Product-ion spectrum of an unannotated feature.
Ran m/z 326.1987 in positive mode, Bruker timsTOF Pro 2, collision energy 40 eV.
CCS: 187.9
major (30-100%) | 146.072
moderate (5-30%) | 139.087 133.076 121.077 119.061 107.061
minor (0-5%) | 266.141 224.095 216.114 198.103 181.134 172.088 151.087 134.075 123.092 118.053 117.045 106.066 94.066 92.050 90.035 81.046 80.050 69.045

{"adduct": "[M+H]+", "formula": "C18H23N5O", "smiles": "Cc1ccnc(N2CC(CO)C(c3cnn(C(C)C)c3)C2)c1C#N"}
